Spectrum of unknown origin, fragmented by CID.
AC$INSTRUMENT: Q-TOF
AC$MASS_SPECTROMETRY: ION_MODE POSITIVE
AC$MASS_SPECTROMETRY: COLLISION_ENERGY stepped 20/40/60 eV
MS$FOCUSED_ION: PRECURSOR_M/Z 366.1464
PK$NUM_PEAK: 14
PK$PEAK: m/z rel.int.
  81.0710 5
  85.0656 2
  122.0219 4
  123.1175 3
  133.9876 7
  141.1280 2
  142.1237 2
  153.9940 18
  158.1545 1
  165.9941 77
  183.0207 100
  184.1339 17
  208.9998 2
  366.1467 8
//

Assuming [M+H]+, subtracting the adduct gives 366.1464 - 1.0073 = 365.1391 Da for the neutral.
Mass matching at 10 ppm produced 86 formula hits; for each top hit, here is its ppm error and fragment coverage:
C17H20FN3O5 +1.2 ppm, 100%
C14H25Cl2N5O2 +1.6 ppm, 100%
C15H22F3N3O2S +1.8 ppm, 100%
The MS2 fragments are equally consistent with C15H22F3N3O2S and with C17H20FN3O5; C15H22F3N3O2S is the formula (+1.8 ppm, RDBE 5).
Taking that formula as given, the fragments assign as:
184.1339 C10H18NO2+, loss of C5H5F3N2S
183.0207 C5H6F3N2S+, loss of C10H17NO2
165.9941 C5H3F3NS+, loss of C10H20N2O2
153.9940 C4H3F3NS+, loss of C11H20N2O2
81.0710 C6H9+, loss of C9H14F3N3O2S
Bond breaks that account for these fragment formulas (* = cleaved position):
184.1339 *C(=O)NCC1CCCOC1C(C)C
183.0207 *NCc1nc(C(F)(F)F)cs1
165.9941 *Cc1nc(C(F)(F)F)cs1
153.9940 *c1nc(C(F)(F)F)cs1
So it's CC(C)C1OCCCC1CNC(=O)NCc1nc(C(F)(F)F)cs1, which fits C15H22F3N3O2S.
